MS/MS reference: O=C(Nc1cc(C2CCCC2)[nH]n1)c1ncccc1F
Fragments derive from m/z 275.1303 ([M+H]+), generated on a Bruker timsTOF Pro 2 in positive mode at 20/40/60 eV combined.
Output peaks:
[76.0184,215] "C5H2N+";[96.0251,1000] "C5H3FN+";
[98.0408,355] "C5H5FN+";[124.0202,124] "C6H3FNO+";
[178.0980,218] "C9H12N3O+";[255.1244,882] "C14H15N4O+";
[257.1202,904] "C14H14FN4+";[275.1307,812] "C14H16FN4O+"
